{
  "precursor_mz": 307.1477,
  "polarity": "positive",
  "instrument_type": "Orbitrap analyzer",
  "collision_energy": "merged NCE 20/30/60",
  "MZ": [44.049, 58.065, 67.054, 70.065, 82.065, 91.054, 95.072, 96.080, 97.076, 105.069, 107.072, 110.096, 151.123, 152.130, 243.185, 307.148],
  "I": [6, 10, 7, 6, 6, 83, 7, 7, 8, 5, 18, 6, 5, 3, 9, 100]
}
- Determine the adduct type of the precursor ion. [M+H-H2O]+
- Molecular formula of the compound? C16H24N2O3S
- Elucidated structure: O=S(=O)(Cc1ccccc1)N1CCN(CC(O)C2CC2)CC1
